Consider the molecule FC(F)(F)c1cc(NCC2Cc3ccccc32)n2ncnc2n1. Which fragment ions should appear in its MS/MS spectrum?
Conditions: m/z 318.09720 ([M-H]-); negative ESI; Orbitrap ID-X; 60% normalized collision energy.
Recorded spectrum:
41.01405; 9
66.00923; 100
68.99526; 9
83.03578; 16
92.99523; 22
132.03102; 59
134.01546; 11
154.02164; 11
160.01216; 27
174.01524; 16
202.03394; 57
231.06683; 9
